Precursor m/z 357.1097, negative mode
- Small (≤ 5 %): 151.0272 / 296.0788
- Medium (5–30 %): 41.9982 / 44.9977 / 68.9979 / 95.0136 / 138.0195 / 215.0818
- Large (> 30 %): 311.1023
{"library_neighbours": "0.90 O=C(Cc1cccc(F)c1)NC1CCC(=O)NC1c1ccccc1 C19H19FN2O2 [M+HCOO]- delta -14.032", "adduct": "[M+HCOO]-", "formula": "C17H16N2O4", "precursor_ion": "C18H17N2O6-", "fragments": "311.1023 C17H15N2O4-; 215.0818 C12H11N2O2-; 41.9982 CNO-", "smiles": "COc1ccc2[nH]cc(CCNC(=O)c3cc(=O)cco3)c2c1", "name": "Piromelatine", "instrument": "Orbitrap ID-X, MSn scans merged into one pseudo-MS2", "collision_energy": "NCE 15/20/40/60 merged"}
